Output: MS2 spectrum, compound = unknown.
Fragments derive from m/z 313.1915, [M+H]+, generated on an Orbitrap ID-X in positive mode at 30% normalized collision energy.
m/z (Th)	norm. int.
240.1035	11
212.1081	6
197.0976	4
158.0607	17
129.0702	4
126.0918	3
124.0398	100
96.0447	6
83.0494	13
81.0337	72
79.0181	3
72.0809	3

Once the [M+H]+ adduct is accounted for, M = 313.1915 - 1.0073 = 312.1842 Da.
Tolerance 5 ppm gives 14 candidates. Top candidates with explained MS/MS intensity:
C11H26ClFN6O +0.5 ppm, 51%
C19H24N2O2 +1.4 ppm, 100%
C16H25FN2O3 -2.2 ppm, 89%
C17H29O3P -3.9 ppm, 36%
Fragment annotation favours C19H24N2O2, with a +1.4 ppm error and RDBE of 9.
Formulas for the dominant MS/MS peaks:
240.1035 C15H14NO2+, loss of diethylamine (C4H11N)
212.1081 C14H14NO+, loss of C5H11NO
158.0607 C10H8NO+, loss of C9H17NO
124.0398 C6H6NO2+, loss of C13H19N
96.0447 C5H6NO+, loss of C14H19NO
83.0494 C5H7O+, loss of C14H18N2O
81.0337 C5H5O+, loss of C14H20N2O
ID: C1c2ccccc2CC1NC(=O)c1ccc(CN(CC)CC)o1  FORMULA: C19H24N2O2
